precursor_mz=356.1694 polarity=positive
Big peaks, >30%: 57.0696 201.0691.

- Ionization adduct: [M+Na]+
- Which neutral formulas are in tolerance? C16H23N5O3 (+0.3 ppm), C10H24N9O2P (+3.4 ppm), C15H27NO7 (+4.3 ppm); 13 CHNOPSFCl formulas within 5 ppm
- From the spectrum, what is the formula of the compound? C16H23N5O3
- Sum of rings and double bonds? 8
- Proposed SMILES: C(C)c1cc(=O)n(CC(=O)NCCOC)c(-n2nc(C)cc2C)n1
- Which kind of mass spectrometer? Orbitrap ID-X
- Energy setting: NCE 60
